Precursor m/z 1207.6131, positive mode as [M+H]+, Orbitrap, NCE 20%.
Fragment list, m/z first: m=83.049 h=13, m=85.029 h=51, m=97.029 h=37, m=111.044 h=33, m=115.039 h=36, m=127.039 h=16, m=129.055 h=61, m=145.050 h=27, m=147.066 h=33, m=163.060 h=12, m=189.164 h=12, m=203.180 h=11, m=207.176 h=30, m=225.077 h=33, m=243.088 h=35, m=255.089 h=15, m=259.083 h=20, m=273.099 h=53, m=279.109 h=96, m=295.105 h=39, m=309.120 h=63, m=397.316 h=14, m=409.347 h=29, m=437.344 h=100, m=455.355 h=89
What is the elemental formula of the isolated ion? C58H95O26+. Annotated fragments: 309.120 C12H21O9+; 295.105 C11H19O9+; 279.109 C11H19O8+; 129.055 C6H9O3+; 85.029 C4H5O2+. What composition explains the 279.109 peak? C11H19O8+. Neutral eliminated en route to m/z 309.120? C46H74O17. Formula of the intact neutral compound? C58H94O26. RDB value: 12. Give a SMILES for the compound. CC1OC(OC2C(OC3CCC4(C)C(CCC5(C)C4CC=C4C6CC(C)(C)CCC6(C(=O)OC6OC(CO)C(OC7OC(CO)C(O)C(O)C7O)C(O)C6O)CCC45C)C3(C)CO)OCC(O)C2OC2OCC(O)C(O)C2O)C(O)C(O)C1O. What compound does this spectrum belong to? Fulvotomentoside A.
